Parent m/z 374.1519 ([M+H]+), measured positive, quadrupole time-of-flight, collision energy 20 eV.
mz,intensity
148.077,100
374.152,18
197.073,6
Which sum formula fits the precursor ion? C19H21FN3O4+. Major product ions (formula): 197.073 C9H10FN2O2+. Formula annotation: C19H20FN3O4. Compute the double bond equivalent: 11. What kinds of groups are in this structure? urea; benzene ring; pyridine; aryl fluoride. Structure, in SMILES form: O=C(NCc1cc(F)cc2c1OCOC2)NC1CCOC1c1ccncc1. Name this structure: rac-1-[(6-fluoro-2,4-dihydro-1,3-benzodioxin-8-yl)methyl]-3-[(2R,3S)-2-(pyridin-4-yl)oxolan-3-yl]urea.
